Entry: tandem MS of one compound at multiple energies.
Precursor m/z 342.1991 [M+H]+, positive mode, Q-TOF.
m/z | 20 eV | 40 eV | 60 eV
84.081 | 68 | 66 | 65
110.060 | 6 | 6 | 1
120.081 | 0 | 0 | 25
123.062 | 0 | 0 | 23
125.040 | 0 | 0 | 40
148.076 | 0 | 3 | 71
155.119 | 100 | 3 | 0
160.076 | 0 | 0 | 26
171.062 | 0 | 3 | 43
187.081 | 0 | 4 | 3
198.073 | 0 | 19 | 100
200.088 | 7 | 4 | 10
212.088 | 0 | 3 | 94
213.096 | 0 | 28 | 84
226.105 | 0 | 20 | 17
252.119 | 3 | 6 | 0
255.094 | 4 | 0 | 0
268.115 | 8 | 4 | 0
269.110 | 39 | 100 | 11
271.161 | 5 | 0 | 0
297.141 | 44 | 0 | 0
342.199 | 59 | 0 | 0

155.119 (C8H15N2O+) dominates at low energy and 198.073 (C10H10F2NO+) at high energy.
Main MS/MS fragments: 297.141 C15H19F2N2O2+, 269.110 C13H15F2N2O2+, 226.105 C12H14F2NO+, 213.096 C11H13F2NO+, 212.088 C11H12F2NO+, 198.073 C10H10F2NO+, 171.062 C9H9F2O+, 160.076 C10H10NO+
Which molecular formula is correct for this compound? C17H25F2N3O2
Give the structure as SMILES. C1CN(C(=O)NCC)CCC1Nc1ccc(C)c(OCC(F)F)c1
